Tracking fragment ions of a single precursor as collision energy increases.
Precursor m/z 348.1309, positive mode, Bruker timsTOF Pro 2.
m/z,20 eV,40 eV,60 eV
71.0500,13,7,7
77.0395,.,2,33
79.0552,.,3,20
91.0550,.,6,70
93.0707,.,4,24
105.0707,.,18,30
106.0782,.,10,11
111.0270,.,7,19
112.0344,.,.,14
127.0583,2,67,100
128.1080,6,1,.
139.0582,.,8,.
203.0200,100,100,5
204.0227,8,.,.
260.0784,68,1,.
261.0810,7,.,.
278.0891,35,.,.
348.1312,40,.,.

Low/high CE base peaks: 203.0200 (C8H11O2S2+) / 127.0583 (C7H11S+).
Which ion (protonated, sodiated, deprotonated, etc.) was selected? [M+H]+
Fragment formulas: 278.0891 C11H20NO3S2+, 260.0784 C11H18NO2S2+, 203.0200 C8H11O2S2+, 127.0583 C7H11S+, 93.0707 C7H9+, 91.0550 C7H7+, 79.0552 C6H7+, 77.0395 C6H5+
What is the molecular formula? C15H25NO4S2
What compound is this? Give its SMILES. CC(COC1CCOC1)NS(=O)(=O)c1ccc(C(C)(C)C)s1
Name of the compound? 5-tert-butyl-N-[1-(oxolan-3-yloxy)propan-2-yl]thiophene-2-sulfonamide
